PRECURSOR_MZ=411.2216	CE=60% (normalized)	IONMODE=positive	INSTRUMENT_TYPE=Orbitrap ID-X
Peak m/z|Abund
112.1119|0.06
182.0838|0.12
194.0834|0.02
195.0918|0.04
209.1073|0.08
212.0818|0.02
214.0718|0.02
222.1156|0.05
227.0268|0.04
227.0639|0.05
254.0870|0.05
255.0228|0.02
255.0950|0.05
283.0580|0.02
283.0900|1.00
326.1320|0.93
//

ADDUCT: [M+H]+
CANDIDATE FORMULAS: C23H30N4OS (+0.7 ppm), C19H33ClF2N2O3 (-1.1 ppm), C20H37ClFO3P (-2.4 ppm), C17H33Cl2FN6 (+3.8 ppm); 44 CHNOPSFCl formulas within 5 ppm
FORMULA: C23H30N4OS
SMILES: O=C(NCCN1CCCCC1)c1ccc(-c2ccc(N3CCSCC3)nc2)cc1
NAME: N-[2-(PIPERIDIN-1-YL)ETHYL]-4-[6-(THIOMORPHOLIN-4-YL)PYRIDIN-3-YL]BENZAMIDE
